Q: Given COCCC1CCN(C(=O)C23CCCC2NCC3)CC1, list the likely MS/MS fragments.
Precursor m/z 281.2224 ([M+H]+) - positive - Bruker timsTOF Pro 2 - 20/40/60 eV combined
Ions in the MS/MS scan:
over 30%: 110.098 [C7H12N+], 144.139 [C8H18NO+], 281.223 [C16H29N2O2+]
5 to 30%: 82.066 [C5H8N+], 112.113 [C7H14N+], 138.092 [C8H12NO+]
up to 5%: 81.071 [C6H9+], 93.071 [C7H9+]
CCS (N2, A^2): 174.1
